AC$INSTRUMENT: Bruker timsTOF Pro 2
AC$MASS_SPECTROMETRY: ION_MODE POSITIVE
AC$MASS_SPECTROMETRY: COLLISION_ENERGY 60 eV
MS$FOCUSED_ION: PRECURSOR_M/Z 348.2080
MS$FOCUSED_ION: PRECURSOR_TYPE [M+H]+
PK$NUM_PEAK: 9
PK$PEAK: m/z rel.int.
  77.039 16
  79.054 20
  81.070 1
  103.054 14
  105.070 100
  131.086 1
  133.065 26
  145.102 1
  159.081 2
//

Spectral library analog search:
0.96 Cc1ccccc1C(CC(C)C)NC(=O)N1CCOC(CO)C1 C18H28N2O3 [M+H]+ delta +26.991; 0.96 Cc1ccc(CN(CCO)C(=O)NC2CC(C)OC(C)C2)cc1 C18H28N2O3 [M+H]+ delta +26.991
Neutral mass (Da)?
347.1998
Possible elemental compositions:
C16H30ClF4N (+1.2 ppm), C22H25N3O (+2.8 ppm), C16H27F2N3O3 (-3.8 ppm), C17H25F4N3 (+6.5 ppm), C19H29N3OS (-6.9 ppm); 26 CHNOPSFCl formulas within 10 ppm
Neutral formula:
C22H25N3O
Groups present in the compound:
amide, benzene ring, piperidine, imidazole
Connectivity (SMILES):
Cc1ccc2[nH]c(C3CCCN(C(=O)c4c(C)cccc4C)C3)nc2c1
